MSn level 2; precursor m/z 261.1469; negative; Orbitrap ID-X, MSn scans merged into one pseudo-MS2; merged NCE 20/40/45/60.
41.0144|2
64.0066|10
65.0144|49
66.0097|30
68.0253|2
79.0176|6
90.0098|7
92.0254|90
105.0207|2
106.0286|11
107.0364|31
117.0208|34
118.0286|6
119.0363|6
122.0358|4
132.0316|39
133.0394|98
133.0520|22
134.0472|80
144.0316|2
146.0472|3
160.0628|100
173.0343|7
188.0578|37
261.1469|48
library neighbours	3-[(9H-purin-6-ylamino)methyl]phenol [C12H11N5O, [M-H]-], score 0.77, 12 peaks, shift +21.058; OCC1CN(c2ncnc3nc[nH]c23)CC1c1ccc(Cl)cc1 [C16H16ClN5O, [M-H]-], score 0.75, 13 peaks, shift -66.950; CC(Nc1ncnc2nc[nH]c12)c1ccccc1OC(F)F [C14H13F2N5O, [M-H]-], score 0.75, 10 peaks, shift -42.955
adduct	[M-H]-
neutral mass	262.1542
formula	C12H18N6O
precursor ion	C12H17N6O-
rdbe	7
smiles	CC(Nc1ncnc2nc[nH]c12)C(=O)NC(C)(C)C
